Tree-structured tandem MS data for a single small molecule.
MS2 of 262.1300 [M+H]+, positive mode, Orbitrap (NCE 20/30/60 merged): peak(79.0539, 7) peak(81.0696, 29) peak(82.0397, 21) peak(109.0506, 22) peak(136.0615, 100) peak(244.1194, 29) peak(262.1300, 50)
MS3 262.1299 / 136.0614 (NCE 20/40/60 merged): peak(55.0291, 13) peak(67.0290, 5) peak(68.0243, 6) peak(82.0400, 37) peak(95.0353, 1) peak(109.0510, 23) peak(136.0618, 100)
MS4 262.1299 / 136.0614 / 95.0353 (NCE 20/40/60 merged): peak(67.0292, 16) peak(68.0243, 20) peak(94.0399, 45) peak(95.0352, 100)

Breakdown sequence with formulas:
C12H16N5O2+, minus C7H10O2 gives C5H6N5+, minus C2H3N gives C3H3N4+
FORMULA	C12H15N5O2
SMILES	C1CC(C(=O)O)CCC1Nc1nccn2cnnc12
